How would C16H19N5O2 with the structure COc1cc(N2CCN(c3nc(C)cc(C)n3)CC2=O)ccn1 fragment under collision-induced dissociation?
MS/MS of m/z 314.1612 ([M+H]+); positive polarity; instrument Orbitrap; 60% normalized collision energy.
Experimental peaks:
163.0862 226 C9H11N2O+; 151.0862 277 C8H11N2O+; 150.1020 379 C8H12N3+; 148.0626 1000; 137.0705 165 C7H9N2O+; 136.0862 171 C7H10N3+; 124.0864 767 C6H10N3+; 123.0673 112
